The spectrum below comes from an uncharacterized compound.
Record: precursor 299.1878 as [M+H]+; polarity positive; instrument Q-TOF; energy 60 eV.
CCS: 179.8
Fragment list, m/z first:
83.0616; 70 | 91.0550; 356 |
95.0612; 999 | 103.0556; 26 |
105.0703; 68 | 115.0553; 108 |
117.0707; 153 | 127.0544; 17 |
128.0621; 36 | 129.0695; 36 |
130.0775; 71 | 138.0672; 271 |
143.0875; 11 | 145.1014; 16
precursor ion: C17H23N4O+
formula: C17H22N4O
smiles: Cn1nccc1CNC(=O)N1CCC(Cc2ccccc2)C1
